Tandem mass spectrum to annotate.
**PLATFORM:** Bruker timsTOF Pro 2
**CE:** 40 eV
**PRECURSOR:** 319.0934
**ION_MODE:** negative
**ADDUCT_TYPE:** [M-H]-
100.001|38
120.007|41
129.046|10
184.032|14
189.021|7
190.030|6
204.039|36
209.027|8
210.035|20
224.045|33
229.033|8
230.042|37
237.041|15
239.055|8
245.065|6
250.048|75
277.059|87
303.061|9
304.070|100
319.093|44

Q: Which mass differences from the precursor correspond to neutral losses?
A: CH3 (a methyl radical) to 304.070
Q: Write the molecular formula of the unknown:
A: C14H11F3N6
Q: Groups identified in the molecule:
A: aniline nitrogen, pyridine, pyrazole, pyrimidine, trifluoromethyl
Q: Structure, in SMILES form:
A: c1cc(-c2nc(Nc3cnn(C)c3)cc(C(F)(F)F)n2)ccn1
